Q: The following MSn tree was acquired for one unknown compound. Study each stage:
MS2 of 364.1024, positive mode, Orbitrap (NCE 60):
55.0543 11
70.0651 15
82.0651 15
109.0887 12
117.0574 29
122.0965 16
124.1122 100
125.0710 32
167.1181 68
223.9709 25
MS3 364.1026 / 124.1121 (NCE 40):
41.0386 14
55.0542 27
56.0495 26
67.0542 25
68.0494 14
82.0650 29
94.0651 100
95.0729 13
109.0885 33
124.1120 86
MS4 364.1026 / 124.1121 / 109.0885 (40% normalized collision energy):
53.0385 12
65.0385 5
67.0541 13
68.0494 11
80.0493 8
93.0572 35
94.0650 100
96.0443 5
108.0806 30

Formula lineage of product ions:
C17H23BrN3O+, minus C9H9BrN2O gives C8H14N+, minus CH3 gives C7H11N+
adduct	[M+H]+
formula	C17H22BrN3O
smiles	CC1CN(C2CC2)CC1NC(=O)N1Cc2ccc(Br)cc2C1
name	5-bromo-N-(1-cyclopropyl-4-methylpyrrolidin-3-yl)-2,3-dihydro-1H-isoindole-2-carboxamide
